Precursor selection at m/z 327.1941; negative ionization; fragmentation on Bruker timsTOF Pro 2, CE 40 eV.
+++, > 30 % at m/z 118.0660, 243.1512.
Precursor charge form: [M-H]-. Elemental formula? C17H24N6O. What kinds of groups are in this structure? amide; aniline nitrogen; benzene ring. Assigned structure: Cc1cc(C(=O)NC2CCCCC2)ccc1NCc1nnnn1C.
